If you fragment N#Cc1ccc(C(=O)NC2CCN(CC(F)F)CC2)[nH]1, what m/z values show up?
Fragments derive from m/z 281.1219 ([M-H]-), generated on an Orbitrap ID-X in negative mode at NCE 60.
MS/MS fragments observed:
50.0032:22, 64.0188:7, 91.0298:100
